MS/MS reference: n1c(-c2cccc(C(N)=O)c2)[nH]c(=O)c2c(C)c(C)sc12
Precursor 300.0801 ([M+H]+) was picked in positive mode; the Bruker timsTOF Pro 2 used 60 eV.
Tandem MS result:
65.0386 : 0.192
75.0235 : 0.240
77.0390 : 0.233
92.0498 : 0.566
93.0572 : 0.268
97.0114 : 0.102
99.0269 : 0.361
102.0341 : 0.334
103.0184 : 0.160
104.0501 : 0.571
126.0378 : 0.322
129.0455 : 0.073
130.0289 : 0.122
147.0560 : 1.000
154.0333 : 0.092
227.0652 : 0.067
Collision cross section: 170.9
